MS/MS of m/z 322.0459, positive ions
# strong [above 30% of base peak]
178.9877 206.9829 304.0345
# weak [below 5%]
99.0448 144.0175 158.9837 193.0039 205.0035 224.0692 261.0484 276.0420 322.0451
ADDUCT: [M+H]+
FORMULA: C13H11ClF3NO3
PRECURSOR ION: C13H12ClF3NO3+
SMILES: O=C(NC1CC(C(=O)O)C1)c1cc(C(F)(F)F)ccc1Cl
INSTRUMENT: Bruker timsTOF Pro 2
COLLISION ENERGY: 20/40/60 eV combined
CCS: 239.5
